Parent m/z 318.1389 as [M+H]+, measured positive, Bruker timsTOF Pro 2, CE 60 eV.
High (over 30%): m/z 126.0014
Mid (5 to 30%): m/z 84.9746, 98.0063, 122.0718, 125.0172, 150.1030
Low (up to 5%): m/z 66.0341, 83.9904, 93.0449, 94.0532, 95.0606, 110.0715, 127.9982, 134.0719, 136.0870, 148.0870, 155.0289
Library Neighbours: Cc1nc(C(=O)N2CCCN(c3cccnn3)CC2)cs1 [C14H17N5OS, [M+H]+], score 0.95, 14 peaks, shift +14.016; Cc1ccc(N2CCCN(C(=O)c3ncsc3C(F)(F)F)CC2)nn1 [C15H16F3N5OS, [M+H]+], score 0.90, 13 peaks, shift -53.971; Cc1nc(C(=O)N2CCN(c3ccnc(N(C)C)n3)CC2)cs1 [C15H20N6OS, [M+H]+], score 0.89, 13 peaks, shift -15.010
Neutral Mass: 317.1310
Candidate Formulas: C16H25Cl2NO (+1.0 ppm), C15H19N5OS (+1.9 ppm), C10H14F3N9 (-2.5 ppm), C11H21F2NO7 (+9.5 ppm); 40 CHNOPSFCl formulas within 10 ppm
Formula: C15H19N5OS
Groups: amide, thiazole
Smiles: O=C(c1csc(C)n1)N1CCCN(c2ccc(C)nn2)CC1
